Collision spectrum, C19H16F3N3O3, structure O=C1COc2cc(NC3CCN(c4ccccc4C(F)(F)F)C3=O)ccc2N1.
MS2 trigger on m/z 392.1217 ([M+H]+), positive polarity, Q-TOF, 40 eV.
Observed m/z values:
127.0369   3
135.0560   8
136.0634   17
154.0474   21
164.0587   100
174.0531   14
175.0521   5
191.0820   20
203.0454   4
203.0823   4
208.0572   2
231.0775   3
304.0725   3
332.1037   3
